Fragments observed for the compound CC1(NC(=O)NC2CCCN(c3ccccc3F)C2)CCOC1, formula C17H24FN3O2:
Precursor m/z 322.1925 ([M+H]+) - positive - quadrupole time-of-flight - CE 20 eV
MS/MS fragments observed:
major: [178.103 [C11H13FN+], 195.130 [C11H16FN2+], 221.109 [C12H14FN2O+], 322.193 [C17H25FN3O2+]]
minor: [102.093 [C5H12NO+]]
